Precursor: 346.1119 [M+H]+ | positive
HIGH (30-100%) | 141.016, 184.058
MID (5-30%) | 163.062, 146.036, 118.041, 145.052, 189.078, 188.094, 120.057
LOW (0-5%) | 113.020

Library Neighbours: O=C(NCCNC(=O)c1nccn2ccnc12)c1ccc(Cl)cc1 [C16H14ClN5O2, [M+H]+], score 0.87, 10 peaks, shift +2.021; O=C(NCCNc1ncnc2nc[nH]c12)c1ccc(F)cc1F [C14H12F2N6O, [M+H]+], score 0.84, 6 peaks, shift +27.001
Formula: C16H13F2N5O2
Smiles: O=C(NCCNC(=O)c1nccn2ccnc12)c1ccc(F)cc1F
Name: 2,4-difluoro-N-[2-({imidazo[1,2-a]pyrazin-8-yl}formamido)ethyl]benzamide
Instrument: Bruker timsTOF Pro 2
Collision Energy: 40 eV
Ccs: 178.0
